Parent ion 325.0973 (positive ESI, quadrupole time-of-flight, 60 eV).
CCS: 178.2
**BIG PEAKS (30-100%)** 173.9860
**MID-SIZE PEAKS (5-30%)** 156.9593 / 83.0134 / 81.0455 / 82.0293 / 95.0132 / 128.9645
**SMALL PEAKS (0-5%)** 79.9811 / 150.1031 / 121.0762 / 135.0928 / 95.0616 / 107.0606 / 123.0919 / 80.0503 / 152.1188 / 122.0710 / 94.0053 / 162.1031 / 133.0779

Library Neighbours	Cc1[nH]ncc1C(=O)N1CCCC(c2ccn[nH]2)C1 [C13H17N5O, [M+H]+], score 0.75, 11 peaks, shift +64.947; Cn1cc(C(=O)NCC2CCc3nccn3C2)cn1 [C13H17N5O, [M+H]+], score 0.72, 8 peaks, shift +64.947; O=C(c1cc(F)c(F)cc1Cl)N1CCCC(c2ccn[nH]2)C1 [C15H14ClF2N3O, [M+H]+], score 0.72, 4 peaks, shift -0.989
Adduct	[M+H]+
Candidate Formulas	C13H16N4O4S (+2.5 ppm), C12H21ClN2O4S (-3.2 ppm), C15H14F2N2O4 (-6.6 ppm); 74 CHNOPSFCl formulas within 10 ppm
Formula	C13H16N4O4S
Groups	amide; sulfonamide; piperidine; furan; pyrazole
Smiles	c1(C(=O)N2CCCC(c3ccn[nH]3)C2)coc(S(N)(=O)=O)c1
